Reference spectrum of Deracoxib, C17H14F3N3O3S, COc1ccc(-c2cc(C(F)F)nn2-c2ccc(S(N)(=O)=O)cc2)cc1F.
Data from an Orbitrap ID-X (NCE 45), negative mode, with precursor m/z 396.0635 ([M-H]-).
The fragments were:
strong (>30%): 136.020 277.065 302.066 317.077 332.101
medium (5-30%): 64.970 [HO2S-] 160.020 226.035 250.054 266.073 276.057 296.063 297.071 303.074 [C16H10F3N2O-] 312.095 316.069 396.062 [C17H13F3N3O3S-]
weak (<5%): 134.017 249.064 305.053
